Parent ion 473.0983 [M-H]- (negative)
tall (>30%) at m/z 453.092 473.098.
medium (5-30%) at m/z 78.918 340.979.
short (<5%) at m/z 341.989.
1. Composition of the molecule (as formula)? C22H24BrFN4O2
2. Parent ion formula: C22H23BrFN4O2-
3. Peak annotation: 453.092 C22H22BrN4O2-, 341.989 C15H9BrN3O2-, 340.979 C15H8BrN3O2-, 78.918 Br-
4. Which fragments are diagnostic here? 78.918 = bromide
5. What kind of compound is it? Benzodiazines
6. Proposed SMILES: COc1cc2c(Nc3ccc(Br)cc3F)ncnc2cc1OCC1CCN(C)CC1
7. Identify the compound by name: Vandetanib
8. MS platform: Orbitrap ID-X
9. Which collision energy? NCE 20
